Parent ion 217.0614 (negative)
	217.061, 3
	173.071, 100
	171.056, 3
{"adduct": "[M-H]-", "formula": "C11H10N2O3", "precursor_ion": "C11H9N2O3-", "fragments": "173.071 C10H9N2O-", "groups": "carboxylic acid; benzene ring", "smiles": "O=C(O)CCc1nc2ccccc2[nH]c1=O", "instrument": "Orbitrap ID-X", "collision_energy": "NCE 20%"}
